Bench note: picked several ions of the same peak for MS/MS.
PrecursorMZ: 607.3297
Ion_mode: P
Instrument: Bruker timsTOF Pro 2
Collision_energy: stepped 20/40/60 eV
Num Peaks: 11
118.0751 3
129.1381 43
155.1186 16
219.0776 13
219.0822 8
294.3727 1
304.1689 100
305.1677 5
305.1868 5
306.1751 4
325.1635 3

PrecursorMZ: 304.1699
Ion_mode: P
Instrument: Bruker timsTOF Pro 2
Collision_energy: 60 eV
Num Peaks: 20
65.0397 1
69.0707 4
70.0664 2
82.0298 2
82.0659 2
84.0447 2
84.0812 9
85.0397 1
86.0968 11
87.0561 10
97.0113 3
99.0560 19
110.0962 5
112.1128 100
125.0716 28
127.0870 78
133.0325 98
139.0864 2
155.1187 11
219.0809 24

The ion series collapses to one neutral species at 303.1612 from 607.3297 as [2M+H]+; 303.1626 from 304.1699 as [M+H]+.
- So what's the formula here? C13H25N3O3S
- Annotated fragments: from the [2M+H]+ precursor, 304.1689 C13H26N3O3S+; 155.1186 C8H15N2O+; 129.1381 C7H17N2+
- Enter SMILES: O=C(NCCN1CCCCC1)NCC1CCS(=O)(=O)C1
